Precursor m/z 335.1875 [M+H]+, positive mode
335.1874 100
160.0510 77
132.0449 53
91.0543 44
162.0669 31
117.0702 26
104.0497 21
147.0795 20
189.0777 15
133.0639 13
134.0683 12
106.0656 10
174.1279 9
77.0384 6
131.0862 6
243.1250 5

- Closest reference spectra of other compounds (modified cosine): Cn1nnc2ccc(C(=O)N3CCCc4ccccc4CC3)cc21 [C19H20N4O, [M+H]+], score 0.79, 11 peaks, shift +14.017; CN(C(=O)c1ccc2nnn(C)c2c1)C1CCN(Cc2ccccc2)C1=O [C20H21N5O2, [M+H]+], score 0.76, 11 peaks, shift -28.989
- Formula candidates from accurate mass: C20H22N4O (+2.6 ppm), C14H24F2N4O3 (-4.3 ppm), C17H26N4OS (-7.5 ppm); 31 CHNOPSFCl formulas within 10 ppm
- What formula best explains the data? C20H22N4O
- Which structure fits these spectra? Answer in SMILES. Cn1nnc2ccc(C(=O)N3CCCC(Cc4ccccc4)C3)cc21
- Which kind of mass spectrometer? Bruker timsTOF Pro 2
- Energy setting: 40 eV
- CCS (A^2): 178.6
